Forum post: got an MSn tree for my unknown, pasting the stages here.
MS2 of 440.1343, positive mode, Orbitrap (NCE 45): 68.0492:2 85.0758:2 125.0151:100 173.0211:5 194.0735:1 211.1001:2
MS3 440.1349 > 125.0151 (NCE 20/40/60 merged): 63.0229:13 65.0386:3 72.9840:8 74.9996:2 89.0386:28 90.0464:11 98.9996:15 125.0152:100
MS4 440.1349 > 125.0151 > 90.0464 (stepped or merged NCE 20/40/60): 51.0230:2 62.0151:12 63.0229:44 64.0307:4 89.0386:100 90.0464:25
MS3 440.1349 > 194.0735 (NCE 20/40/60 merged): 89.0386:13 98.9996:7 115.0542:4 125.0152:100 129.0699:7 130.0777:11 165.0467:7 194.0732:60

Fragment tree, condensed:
C21H22ClF3N3O2+ -(C14H16F3N3O2)-> C7H6Cl+ -(Cl)-> C7H6+
Adduct: [M+H]+
Formula: C21H21ClF3N3O2
Smiles: N(C(=O)CNC(=O)c1cccc(C(F)(F)F)c1)C1CCN(Cc2ccc(Cl)cc2)C1
Name: CCR2 antagonist 4
